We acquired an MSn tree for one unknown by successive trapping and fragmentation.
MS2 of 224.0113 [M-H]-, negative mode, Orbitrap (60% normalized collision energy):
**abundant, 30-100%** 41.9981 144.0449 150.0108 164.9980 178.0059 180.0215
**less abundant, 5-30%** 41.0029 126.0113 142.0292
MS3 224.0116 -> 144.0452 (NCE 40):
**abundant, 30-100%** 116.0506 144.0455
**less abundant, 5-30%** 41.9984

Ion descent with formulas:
C10H7ClNO3- -(CHClO2)-> C9H6NO-
Composition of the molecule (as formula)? C10H8ClNO3
SMILES: O=C(O)CC1C(=O)Nc2ccc(Cl)cc21
